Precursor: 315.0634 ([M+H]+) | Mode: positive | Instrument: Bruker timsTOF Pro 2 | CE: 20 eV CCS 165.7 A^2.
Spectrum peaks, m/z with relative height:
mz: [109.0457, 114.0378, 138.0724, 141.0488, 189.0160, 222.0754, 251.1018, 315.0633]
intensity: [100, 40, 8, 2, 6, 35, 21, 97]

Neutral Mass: 314.0559
Precursor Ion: C13H16FN2O2S2+
Fragments: 109.0457 C7H6F+
Diagnostic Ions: 109.0457 = fluorobenzyl
Formula: C13H15FN2O2S2
Rdbe: 7
Groups: sulfonamide, benzene ring, thiazole, aryl fluoride
Smiles: Cc1cnc(CCNS(=O)(=O)Cc2ccccc2F)s1
